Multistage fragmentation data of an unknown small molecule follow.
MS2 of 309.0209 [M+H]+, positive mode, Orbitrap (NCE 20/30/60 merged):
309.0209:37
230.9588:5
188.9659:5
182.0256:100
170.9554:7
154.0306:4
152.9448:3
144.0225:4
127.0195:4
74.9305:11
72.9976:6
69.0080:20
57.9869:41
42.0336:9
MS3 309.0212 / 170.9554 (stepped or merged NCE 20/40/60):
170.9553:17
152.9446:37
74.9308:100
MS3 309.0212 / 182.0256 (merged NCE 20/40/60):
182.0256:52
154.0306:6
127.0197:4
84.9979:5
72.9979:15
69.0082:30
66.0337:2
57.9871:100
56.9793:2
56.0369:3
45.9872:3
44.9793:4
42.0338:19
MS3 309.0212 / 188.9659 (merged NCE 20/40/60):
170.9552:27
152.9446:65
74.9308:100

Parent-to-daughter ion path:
C12H10ClN4O2S+, minus C6H4ClO gives C6H6N4OS+
Formula: C12H9ClN4O2S
Smiles: c1cccc(OCc2nn3c(=O)c(C)nnc3s2)c1Cl
